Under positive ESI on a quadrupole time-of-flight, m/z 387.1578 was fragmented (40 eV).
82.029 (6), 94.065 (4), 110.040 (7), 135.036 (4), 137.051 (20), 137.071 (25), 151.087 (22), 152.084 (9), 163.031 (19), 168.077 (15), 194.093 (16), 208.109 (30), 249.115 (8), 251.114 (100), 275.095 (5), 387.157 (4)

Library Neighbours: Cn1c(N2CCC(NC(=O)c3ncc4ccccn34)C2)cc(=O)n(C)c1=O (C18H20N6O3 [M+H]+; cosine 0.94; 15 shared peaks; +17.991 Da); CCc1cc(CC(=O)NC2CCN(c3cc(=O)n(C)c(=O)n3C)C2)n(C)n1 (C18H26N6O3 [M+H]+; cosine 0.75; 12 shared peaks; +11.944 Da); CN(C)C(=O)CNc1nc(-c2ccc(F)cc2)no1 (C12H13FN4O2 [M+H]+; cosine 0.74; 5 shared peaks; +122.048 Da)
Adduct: [M+H]+
Neutral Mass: 386.1503
Formula: C18H19FN6O3
Fragments: 251.114 C11H15N4O3+; 249.115 C12H14FN4O+; 163.031 C8H4FN2O+; 137.051 C7H6FN2+; 82.029 C4H4NO+
Groups: amide, pyridine, pyrrolidine, imidazole, pyrimidine, aryl fluoride
Smiles: Cn1c(N2CCC(NC(=O)c3ncc4c(F)cccn34)C2)cc(=O)n(C)c1=O
